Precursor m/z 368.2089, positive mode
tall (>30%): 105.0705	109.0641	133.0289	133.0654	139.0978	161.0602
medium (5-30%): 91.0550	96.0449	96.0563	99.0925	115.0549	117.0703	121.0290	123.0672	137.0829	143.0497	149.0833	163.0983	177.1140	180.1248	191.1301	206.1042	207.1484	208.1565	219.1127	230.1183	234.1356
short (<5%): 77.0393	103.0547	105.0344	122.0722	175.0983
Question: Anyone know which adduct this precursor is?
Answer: [M+H]+
Question: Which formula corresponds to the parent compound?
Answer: C20H25N5O2
Question: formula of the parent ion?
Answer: C20H26N5O2+
Question: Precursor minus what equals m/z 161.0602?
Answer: C10H17N5
Question: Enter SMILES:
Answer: C=CCOc1ccccc1C(=O)N1CCC(N(C)Cc2nccc(N)n2)C1
Question: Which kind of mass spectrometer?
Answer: Bruker timsTOF Pro 2
Question: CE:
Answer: 40 eV
Question: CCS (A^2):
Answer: 183.1
